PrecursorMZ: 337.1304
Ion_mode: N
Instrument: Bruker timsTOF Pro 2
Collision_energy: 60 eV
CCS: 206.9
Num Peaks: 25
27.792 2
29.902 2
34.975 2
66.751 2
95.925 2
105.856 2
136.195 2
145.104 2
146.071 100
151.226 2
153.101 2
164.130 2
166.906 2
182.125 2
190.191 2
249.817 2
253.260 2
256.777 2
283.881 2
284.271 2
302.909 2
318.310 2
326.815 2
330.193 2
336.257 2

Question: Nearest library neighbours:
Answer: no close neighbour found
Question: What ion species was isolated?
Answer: [M-H]-
Question: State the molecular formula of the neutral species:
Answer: C18H18N4O3
Question: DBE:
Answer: 12
Question: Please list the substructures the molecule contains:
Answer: carboxylic acid, amide, benzene ring, pyrazole, pyrimidine
Question: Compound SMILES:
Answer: Cc1cc(C)n2ncc(C(=O)NCC(C(=O)O)c3ccccc3)c2n1
